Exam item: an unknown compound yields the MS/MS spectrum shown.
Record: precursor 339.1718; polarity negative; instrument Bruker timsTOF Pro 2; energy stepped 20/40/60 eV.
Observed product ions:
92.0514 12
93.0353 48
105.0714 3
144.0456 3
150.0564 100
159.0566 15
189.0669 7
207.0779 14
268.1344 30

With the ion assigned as [M-H]-, the free molecule has mass 339.1718 + 1.0073 = 340.1791.
Mass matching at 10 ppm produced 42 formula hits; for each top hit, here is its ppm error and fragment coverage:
C20H24N2O3 +1.1 ppm, 95%
C15H25ClN6O +3.6 ppm, 95%
C14H25N6O2P +4.2 ppm, 94%
Candidate C20H24N2O3 preferred (+1.1 ppm, RDBE 10); candidates such as C15H25ClN6O achieve the same coverage only with more heteroatom kinds.
Main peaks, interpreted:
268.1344 C17H18NO2-, loss of C3H5NO
207.0779 C10H11N2O3-, loss of C10H12
159.0566 C9H7N2O-, loss of C11H16O2
150.0564 C8H8NO2-, loss of C12H15NO
93.0353 C6H5O-, loss of C14H18N2O2
Cleaved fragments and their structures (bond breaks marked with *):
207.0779 *NC(=O)COc1ccccc1C(=O)NC
150.0564 *Oc1ccccc1C(=O)NC
93.0353 *Oc1ccccc1*
Match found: C20H24N2O3 / CNC(=O)c1ccccc1OCC(=O)NC(C)Cc1ccccc1C
